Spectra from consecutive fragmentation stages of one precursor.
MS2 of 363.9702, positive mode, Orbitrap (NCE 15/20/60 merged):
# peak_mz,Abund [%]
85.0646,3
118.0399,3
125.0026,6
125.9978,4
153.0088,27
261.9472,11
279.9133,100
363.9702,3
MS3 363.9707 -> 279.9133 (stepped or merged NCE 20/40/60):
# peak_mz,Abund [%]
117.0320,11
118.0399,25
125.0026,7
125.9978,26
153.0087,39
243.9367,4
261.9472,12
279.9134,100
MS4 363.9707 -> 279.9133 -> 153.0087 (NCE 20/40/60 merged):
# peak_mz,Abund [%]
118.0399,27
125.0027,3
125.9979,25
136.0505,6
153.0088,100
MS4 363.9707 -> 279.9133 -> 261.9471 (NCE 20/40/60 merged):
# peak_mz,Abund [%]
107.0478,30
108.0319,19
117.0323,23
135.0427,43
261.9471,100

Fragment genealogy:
C11H12ClIN3O+ -(C5H8O)-> C6H4ClIN3+ -(I)-> C6H4ClN3+
{"adduct": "[M+H]+", "formula": "C11H11ClIN3O", "smiles": "Clc1ccc2c(n1)c(I)nn2C1CCCCO1"}
